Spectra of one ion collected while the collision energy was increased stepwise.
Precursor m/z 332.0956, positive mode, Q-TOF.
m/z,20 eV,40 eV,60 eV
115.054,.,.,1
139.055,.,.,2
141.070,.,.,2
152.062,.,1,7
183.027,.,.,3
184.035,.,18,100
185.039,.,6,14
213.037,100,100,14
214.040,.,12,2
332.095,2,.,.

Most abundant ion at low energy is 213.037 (C13H9OS+); at high energy it is 184.035 (C12H8S+).
ADDUCT	[M+H]+
FORMULA	C17H17NO4S
SMILES	CC(O)(CNC(=O)c1ccccc1Sc1ccccc1)C(=O)O
